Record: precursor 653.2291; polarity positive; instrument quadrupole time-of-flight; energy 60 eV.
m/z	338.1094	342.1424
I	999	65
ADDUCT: [2M+Na]+
FORMULA: C14H16F3N3O2
